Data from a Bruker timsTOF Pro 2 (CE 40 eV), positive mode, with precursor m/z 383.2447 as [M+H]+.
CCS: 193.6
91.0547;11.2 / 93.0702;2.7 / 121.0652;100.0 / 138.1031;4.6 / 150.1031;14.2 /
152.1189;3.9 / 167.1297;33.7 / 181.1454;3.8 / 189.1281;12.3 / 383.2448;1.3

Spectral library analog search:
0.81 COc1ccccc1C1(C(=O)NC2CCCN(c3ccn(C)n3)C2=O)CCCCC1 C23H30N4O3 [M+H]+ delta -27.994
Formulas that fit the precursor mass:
C22H30N4O2 (+1.4 ppm), C20H35N2O3P (-2.9 ppm), C16H32F2N4O4 (-4.5 ppm), C11H30N10O5 (-6.9 ppm), C12H34N10S2 (-9.2 ppm); 42 CHNOPSFCl formulas within 10 ppm
Candidate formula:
C22H30N4O2
Which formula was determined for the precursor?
C22H31N4O2+
What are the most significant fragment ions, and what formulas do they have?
189.1281 C13H17O+, 167.1297 C8H15N4+, 150.1031 C8H12N3+, 121.0652 C8H9O+, 91.0547 C7H7+
Structure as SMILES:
COc1ccccc1C1(C(=O)NCc2nnc3n2CCCCC3)CCCCC1
Compound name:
1-(2-methoxyphenyl)-N-({5H,6H,7H,8H,9H-[1,2,4]triazolo[4,3-a]azepin-3-yl}methyl)cyclohexane-1-carboxamide
